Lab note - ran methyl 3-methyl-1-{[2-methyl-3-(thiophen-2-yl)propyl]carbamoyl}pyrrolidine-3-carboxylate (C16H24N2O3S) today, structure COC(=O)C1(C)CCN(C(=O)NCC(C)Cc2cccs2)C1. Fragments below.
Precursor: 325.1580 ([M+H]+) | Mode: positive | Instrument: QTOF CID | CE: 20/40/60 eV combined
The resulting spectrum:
strong (>30%): 325.159 144.103 142.087 84.081
medium (5-30%): 170.082 112.076 97.011 83.073 82.065
weak (<5%): 293.132 137.042 115.076 98.097 96.081 68.050 67.054
